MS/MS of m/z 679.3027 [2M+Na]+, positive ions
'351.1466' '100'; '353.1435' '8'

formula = C14H24N4O3S
instrument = Bruker timsTOF Pro 2
collision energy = 20 eV
ccs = 252.4
